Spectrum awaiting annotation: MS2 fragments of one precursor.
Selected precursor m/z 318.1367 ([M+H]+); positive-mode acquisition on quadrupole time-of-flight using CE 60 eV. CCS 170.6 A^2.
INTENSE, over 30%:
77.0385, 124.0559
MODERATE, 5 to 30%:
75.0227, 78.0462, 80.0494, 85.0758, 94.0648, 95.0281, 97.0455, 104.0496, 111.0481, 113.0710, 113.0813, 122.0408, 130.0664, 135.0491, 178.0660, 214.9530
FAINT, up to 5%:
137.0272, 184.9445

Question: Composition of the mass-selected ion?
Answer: C15H17FN5O2+
Question: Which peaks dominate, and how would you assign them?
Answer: 178.0660 C10H9FNO+; 135.0491 C8H6FN+; 124.0559 C7H7FN+; 122.0408 C7H5FN+; 111.0481 C6H6FN+; 95.0281 C6H4F+; 85.0758 C4H9N2+; 77.0385 C6H5+
Question: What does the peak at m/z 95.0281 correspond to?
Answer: C6H4F+
Question: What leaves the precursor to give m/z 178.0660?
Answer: C5H8N4O
Question: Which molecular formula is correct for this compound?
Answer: C15H16FN5O2
Question: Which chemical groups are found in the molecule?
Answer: amide, lactam, benzene ring, aryl fluoride
Question: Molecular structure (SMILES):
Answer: Cc1c(NC(=O)C2CC(=O)N(c3ccccc3F)C2)nnn1C
